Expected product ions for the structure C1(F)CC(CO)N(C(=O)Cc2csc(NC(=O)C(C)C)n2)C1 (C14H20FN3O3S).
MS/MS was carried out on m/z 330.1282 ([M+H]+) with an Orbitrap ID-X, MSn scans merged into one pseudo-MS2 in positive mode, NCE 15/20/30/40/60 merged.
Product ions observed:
strong (>30%): 330.1279 312.1176 242.0758 141.0115 113.0166 102.0712
medium (5-30%): 229.0642 222.0696 183.0586 159.0221 82.0649 43.0541
